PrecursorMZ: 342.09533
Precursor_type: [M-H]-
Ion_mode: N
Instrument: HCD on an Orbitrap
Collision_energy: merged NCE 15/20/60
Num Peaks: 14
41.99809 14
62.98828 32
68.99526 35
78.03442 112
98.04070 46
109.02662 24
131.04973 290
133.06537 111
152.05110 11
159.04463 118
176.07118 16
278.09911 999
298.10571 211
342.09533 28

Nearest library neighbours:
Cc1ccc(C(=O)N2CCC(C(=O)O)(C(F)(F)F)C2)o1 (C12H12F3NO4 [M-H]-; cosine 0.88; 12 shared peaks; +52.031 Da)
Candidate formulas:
C22H17NOS (-1.4 ppm), C16H16F3NO4 (-1.6 ppm), C13H23ClFNO4S (+1.7 ppm); 38 CHNOPSFCl formulas within 5 ppm
Neutral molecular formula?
C16H16F3NO4
What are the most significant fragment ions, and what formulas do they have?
298.10571 C15H15F3NO2-, 278.09911 C15H14F2NO2-, 159.04463 C10H7O2-, 133.06537 C9H9O-, 131.04973 C9H7O-, 78.03442 C5H4N-, 68.99526 CF3-
Any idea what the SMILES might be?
O=C(C1COc2ccccc2C1)N1CCC(C(=O)O)(C(F)(F)F)C1
